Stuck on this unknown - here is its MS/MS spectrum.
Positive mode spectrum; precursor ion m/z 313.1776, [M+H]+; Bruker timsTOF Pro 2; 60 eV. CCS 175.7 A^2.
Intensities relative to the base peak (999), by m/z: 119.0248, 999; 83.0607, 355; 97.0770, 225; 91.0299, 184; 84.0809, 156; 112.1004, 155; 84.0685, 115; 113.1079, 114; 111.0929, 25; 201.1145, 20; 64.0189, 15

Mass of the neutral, [M+H]+ basis: 313.1776 - 1.0073 = 312.1703 Da
The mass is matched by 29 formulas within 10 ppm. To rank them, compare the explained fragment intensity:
C16H20N6O +1.5 ppm, 100%
C13H21FN6O2 -2.2 ppm, 99%
C14H25N4O2P -3.8 ppm, 99%
C13H24N6OS -9.3 ppm, 99%
C11H20F4N6 +5.7 ppm, 91%
Formula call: C16H20N6O | +1.5 ppm | RDBE 10
Given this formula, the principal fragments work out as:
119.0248 C6H3N2O+, loss of C10H18N4
112.1004 C6H12N2+, loss of C10H9N4O
97.0770 C5H9N2+, loss of C11H12N4O
91.0299 C5H3N2+, loss of C11H18N4O
84.0809 C5H10N+, loss of C11H11N5O
84.0685 C4H8N2+, loss of C12H13N4O
83.0607 C4H7N2+, loss of C12H14N4O
Fragment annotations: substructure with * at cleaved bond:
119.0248 *C(=O)c1c[nH]c(C#N)c1
112.1004 *C1CN(*)CCN1CC
97.0770 *C(*)c1nccn1C
91.0299 *c1c[nH]c(C#N)c1
Final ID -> CCN1CCN(C(=O)c2c[nH]c(C#N)c2)CC1c1nccn1C | C16H20N6O
